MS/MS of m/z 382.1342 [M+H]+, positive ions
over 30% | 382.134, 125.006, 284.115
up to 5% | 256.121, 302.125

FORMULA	C19H19N5O2S
FRAGMENTS	284.115 C14H14N5O2+, 256.121 C13H14N5O+, 125.006 C6H5OS+
SMILES	Cc1csc(C(=O)N2CC3CCCC3(c3nc(-c4cnccn4)no3)C2)c1
INSTRUMENT	Bruker timsTOF Pro 2
COLLISION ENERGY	20 eV
CCS	186.8
